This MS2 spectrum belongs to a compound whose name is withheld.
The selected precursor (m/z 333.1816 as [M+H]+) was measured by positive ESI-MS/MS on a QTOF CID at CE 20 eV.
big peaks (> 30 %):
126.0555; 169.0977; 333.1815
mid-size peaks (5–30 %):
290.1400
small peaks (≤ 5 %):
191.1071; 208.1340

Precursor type [M+H]+; M(neutral) = 333.1816 - 1.0073 = 332.1743 Da.
The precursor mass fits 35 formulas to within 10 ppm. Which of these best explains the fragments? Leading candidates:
C11H24N8O2S +0.1 ppm, 98%
C15H25FN2O5 -1.3 ppm, 99%
C18H24N2O4 +2.2 ppm, 100%
C12H25N6O3P +5.3 ppm, 85%
Given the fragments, C18H24N2O4 is the most plausible formula (+2.2 ppm; RDBE 8).
Interpretation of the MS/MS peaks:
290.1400 C16H20NO4+, loss of C2H5N
169.0977 C8H13N2O2+, loss of C10H12O2
126.0555 C6H8NO2+, loss of C12H17NO2
The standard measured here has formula C18H24N2O4 and structure CN1CC(C(=O)NCCOc2cccc3c2OC(C)(C)C3)CC1=O.
